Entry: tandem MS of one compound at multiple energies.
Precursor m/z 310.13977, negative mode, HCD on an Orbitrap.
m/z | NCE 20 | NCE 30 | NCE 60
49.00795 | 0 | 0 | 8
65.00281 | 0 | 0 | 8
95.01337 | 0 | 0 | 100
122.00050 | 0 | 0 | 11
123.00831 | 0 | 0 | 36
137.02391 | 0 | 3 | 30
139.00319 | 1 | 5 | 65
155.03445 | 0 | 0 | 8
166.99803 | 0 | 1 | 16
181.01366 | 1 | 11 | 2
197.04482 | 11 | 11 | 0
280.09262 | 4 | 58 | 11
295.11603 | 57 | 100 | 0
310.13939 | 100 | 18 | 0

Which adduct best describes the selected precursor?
[M-H]-
Write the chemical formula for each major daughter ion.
295.11603 C13H17N3O5-; 280.09262 C12H14N3O5-; 197.04482 C9H9O5-; 181.01366 C8H5O5-; 137.02391 C7H5O3-
Give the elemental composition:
C14H21N3O5
Ontology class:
Benzoic acids and derivatives
Predicted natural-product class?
Shikimates and Phenylpropanoids; Phenolic acids (C6-C1); Simple phenolic acids
Any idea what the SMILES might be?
C(CCCOC(=O)c1cc(OC)c(O)c(OC)c1)N=C(N)N
Library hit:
Leonurine
